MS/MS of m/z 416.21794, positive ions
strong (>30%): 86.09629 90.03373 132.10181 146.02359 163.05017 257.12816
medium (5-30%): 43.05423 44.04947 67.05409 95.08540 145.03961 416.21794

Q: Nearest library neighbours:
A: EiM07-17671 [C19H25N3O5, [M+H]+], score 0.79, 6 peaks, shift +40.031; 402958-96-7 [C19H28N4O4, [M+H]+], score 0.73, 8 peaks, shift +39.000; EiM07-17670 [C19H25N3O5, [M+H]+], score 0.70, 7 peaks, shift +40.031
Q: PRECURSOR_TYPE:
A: [M+H]+
Q: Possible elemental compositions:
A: C22H29N3O5 (-0.1 ppm), C17H30ClN7O3 (+1.9 ppm), C17H38ClN3O2S2 (+3.1 ppm), C12H30FN9O4S (-4.5 ppm); 42 CHNOPSFCl formulas within 5 ppm
Q: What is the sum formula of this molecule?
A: C22H29N3O5
Q: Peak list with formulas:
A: 257.12816 C15H17N2O2+, 163.05017 C8H7N2O2+, 146.02359 C8H4NO2+, 132.10181 C6H14NO2+, 86.09629 C5H12N+
Q: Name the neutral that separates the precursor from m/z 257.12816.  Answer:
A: C7H13NO3
Q: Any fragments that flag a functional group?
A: 86.09629 = leucine/isoleucine immonium
Q: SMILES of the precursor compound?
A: CC(C)CC(NC(=O)C1CCC(Cn2c(=O)[nH]c3ccccc3c2=O)CC1)C(=O)O
Q: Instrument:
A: Orbitrap ID-X, MSn scans merged into one pseudo-MS2
Q: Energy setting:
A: merged NCE 15/20/40/60
